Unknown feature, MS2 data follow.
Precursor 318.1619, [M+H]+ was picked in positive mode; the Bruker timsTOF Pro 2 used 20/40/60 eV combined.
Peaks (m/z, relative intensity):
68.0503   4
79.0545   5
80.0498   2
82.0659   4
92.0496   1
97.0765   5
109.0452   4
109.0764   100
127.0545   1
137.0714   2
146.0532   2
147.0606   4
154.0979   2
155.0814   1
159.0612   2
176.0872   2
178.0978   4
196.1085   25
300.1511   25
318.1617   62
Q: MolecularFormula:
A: C17H20FN3O2
Q: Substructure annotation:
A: amide; alcohol; benzene ring; pyrrolidine; pyrazole; aryl fluoride
Q: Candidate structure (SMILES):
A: Fc1cccc(C2CC(O)CN2C(=O)Cn2nc(C)cc2C)c1
